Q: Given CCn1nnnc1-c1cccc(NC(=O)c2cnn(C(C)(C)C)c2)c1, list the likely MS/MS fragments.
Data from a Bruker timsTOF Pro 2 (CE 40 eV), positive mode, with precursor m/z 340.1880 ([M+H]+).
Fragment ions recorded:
+++ (above 30% of base peak): 213.0780. ++ (5-30%): 95.0243, 134.0718, 162.1032, 169.0405, 185.0829, 196.0512, 241.1087. + (below 5%): 119.0610, 153.0453, 228.0878, 284.1254.
